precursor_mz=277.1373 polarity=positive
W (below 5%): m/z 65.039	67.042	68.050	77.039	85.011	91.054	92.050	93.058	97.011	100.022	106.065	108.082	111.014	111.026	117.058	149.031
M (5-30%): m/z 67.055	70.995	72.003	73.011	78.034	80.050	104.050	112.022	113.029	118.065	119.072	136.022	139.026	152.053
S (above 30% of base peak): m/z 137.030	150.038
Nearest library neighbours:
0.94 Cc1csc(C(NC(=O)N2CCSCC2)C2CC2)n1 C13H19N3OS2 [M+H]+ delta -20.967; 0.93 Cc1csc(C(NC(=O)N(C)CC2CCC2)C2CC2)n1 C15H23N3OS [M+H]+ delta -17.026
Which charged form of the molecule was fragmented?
[M+H]+
Suggest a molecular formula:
C15H20N2OS
For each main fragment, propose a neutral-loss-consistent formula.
150.038 C8H8NS+, 137.030 C7H7NS+, 136.022 C7H6NS+, 113.029 C5H7NS+, 112.022 C5H6NS+
What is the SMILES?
C1CC=CC1CC(=O)NC(c1nc(C)cs1)C1CC1
MS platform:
Bruker timsTOF Pro 2
Which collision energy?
60 eV
Collision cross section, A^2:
164.1
